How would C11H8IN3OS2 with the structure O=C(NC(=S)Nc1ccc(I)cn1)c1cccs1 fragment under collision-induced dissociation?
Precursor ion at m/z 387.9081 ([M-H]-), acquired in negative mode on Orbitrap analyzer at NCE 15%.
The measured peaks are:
Major (over 30%): 126.001
Moderate (5 to 30%): 41.998,218.941
Minor (up to 5%): 57.975,328.923,387.905
